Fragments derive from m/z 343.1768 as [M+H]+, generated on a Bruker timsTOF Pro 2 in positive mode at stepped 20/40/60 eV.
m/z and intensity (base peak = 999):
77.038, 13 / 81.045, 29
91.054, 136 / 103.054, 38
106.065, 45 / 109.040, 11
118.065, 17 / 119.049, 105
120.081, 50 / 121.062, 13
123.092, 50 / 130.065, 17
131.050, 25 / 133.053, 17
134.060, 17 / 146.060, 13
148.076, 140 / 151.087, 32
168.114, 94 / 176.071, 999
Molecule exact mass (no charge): 342.1692. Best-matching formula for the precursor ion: C18H23N4O3+. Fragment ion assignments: 176.071 C10H10NO2+, 168.114 C8H14N3O+, 148.076 C9H10NO+, 119.049 C8H7O+, 91.054 C7H7+. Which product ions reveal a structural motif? 91.054 = benzyl/tropylium. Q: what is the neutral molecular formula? C18H22N4O3. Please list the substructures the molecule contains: amide, lactam, benzene ring, pyrazole. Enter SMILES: CC(NC(=O)Cc1ccn(C(C)C)n1)c1ccc2c(c1)NC(=O)CO2.
